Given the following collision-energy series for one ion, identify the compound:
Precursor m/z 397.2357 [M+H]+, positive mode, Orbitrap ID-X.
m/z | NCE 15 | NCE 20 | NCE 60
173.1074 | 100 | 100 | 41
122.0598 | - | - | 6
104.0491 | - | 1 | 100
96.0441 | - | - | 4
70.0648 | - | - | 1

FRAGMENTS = 173.1074 C11H13N2+
FORMULA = C21H28N6O2
SMILES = CC(C)c1nc(CNC2CCN(c3cc(=O)n(C)c(=O)n3C)C2)c2ccccn12
